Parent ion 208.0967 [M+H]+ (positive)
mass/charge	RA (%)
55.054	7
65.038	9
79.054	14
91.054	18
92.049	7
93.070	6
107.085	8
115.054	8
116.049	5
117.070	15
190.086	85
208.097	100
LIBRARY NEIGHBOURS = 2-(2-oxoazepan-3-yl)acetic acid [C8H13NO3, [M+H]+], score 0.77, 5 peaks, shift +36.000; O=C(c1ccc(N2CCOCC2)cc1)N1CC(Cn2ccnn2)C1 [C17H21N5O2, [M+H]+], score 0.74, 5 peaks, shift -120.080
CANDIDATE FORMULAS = C9H15F2NS (+0.5 ppm), C11H13NO3 (-0.6 ppm), C6H14ClN5O (+3.6 ppm), C5H14N5O2P (+4.4 ppm)
FORMULA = C11H13NO3
GROUPS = carboxylic acid, pyridine
SMILES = c1(C(=O)O)cc2c([nH]c1=O)CCCCC2
INSTRUMENT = Orbitrap ID-X, MSn scans merged into one pseudo-MS2
COLLISION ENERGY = merged NCE 15/20/40/60
